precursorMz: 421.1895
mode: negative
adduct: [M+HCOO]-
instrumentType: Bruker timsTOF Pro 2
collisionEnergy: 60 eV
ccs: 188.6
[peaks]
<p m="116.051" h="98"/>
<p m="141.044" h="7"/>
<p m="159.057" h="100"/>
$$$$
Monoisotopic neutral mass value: 376.1899
What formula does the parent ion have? C23H25N4O4-
Q: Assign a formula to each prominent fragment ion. 159.057 C9H7N2O-; 116.051 C8H6N-
Fragment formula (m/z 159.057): C9H7N2O-
What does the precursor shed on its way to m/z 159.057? C14H18N2O3
Top-ranked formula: C22H24N4O2
RDBE: 13
Q: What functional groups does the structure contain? amide, benzene ring, pyridine, indole
Q: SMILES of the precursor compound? NC(=O)c1cn(CC(=O)N2CCCCCC2c2ccncc2)c2ccccc12
